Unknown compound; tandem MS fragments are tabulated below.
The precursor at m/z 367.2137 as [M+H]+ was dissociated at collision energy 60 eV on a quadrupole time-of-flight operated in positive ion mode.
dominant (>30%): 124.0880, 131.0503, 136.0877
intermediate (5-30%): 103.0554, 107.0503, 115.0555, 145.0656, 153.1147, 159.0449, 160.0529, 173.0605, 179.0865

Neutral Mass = 366.2056
Precursor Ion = C21H27N4O2+
Fragments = 179.0865 C14H11+, 160.0529 C8H6N3O+, 153.1147 C7H13N4+, 145.0656 C10H9O+, 136.0877 C7H10N3+, 131.0503 C9H7O+, 124.0880 C6H10N3+, 103.0554 C8H7+
Formula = C21H26N4O2
Rdbe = 11
Groups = amide; benzene ring
Smiles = CC1(C)CC2(CC2C(=O)NCc2nnc3n2CCCC3)c2ccccc2O1
